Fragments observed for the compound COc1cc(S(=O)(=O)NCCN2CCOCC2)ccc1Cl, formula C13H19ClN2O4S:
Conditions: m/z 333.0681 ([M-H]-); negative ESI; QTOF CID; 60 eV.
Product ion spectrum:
Tall (30-100%) | 125.988
Medium (5-30%) | 141.982, 189.951
Short (0-5%) | 63.963 [O2S-], 77.967 [NO2S-], 154.006
CCS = 178.7
